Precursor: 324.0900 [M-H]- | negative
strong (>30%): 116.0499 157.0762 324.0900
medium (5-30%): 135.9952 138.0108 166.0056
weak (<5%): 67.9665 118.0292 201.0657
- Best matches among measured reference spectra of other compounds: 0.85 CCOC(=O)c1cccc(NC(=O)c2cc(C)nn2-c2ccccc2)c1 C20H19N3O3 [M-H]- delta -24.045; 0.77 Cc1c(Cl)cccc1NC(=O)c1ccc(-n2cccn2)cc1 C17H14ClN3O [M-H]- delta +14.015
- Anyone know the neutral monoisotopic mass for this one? 325.0982
- Formulas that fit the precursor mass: C10H20ClN5O3S (-0.8 ppm), C7H18ClF2N5O5 (+2.5 ppm), C18H16ClN3O (-2.8 ppm), C11H15N7O3S (+4.8 ppm); 30 CHNOPSFCl formulas within 5 ppm
- What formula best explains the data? C18H16ClN3O
- Which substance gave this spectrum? N-[(4-CHLOROPHENYL)METHYL]-3-METHYL-1-PHENYL-1H-PYRAZOLE-5-CARBOXAMIDE
- Enter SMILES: Cc1cc(C(=O)NCc2ccc(Cl)cc2)n(-c2ccccc2)n1
- Which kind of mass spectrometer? Orbitrap ID-X
- Which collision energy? NCE 20
